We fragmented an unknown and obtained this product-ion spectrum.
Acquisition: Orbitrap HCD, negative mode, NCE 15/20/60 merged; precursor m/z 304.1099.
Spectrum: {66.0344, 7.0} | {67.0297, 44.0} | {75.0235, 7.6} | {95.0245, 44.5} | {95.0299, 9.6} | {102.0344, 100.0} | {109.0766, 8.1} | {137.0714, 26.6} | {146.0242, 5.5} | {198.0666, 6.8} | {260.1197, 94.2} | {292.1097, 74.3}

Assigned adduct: [M-H]-. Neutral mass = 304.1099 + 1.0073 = 305.1172 Da.
Candidates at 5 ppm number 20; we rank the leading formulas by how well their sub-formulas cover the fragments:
C15H16FN3O3 -1.3 ppm, 100%
C8H16FN9OS -3.5 ppm, 77%
C16H20NO3P -3.0 ppm, 67%
C17H20ClNO2 -3.5 ppm, 67%
C8H13F2N9O2 +3.8 ppm, 61%
Under C15H16FN3O3, m/z 260.1197 reads as C14H15FN3O-; under C8H16FN9OS it has no valid formula.
Highest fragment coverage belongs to C15H16FN3O3, which deviates by -1.3 ppm and has RDBE 9.
Consistent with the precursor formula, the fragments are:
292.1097 C14H15FN3O3-, loss of C
260.1197 C14H15FN3O-, loss of carbon dioxide (CO2)
137.0714 C7H9N2O-, loss of C8H6FNO2
109.0766 C6H9N2-, loss of C9H6FNO3
102.0344 C7H4N-, loss of C8H11FN2O3
95.0299 C6H4F-, loss of C9H11N3O3
95.0245 C4H3N2O-, loss of C11H12FNO2
75.0235 C6H3-, loss of C9H12FN3O3
67.0297 C3H3N2-, loss of C12H12FNO3
Rough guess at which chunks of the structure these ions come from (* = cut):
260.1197 *C(NC(=O)c1ccn(C(C)C)n1)c1ccccc1F
137.0714 *C(=O)c1ccn(C(C)C)n1
109.0766 *c1ccn(C(C)C)n1
95.0299 *c1ccccc1F
We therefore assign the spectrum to CC(C)n1ccc(C(=O)NC(C(=O)O)c2ccccc2F)n1, a compound of formula C15H16FN3O3.
